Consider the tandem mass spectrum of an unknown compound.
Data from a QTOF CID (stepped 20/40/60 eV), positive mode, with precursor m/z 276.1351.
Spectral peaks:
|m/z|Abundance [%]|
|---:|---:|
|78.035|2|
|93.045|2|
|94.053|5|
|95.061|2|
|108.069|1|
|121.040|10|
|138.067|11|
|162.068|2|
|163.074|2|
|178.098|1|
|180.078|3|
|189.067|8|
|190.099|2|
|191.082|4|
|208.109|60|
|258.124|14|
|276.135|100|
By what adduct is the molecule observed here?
[M+H]+
Predicted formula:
C14H17N3O3
Functional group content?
amide, pyridine
SMILES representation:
O=C(NC1CCOC1)c1ccnc(NC(=O)C2CC2)c1
